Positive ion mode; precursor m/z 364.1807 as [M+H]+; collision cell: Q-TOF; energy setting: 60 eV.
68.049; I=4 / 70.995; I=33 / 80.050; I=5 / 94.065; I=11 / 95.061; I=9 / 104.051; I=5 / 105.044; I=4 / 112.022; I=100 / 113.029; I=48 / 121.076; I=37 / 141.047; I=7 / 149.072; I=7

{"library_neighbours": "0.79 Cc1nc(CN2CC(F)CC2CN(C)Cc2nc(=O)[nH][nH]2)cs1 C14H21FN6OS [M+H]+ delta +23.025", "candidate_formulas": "C17H25N5O2S (+1.5 ppm), C15H30N3O3PS (-3.1 ppm), C13H25N5O7 (-5.4 ppm), C14H21N9O3 (-9.1 ppm); 57 CHNOPSFCl formulas within 10 ppm", "formula": "C17H25N5O2S", "smiles": "N(Cc1cnc(C)s1)CC1CC(=O)N(CCOC)C1c1cnn(C)c1"}
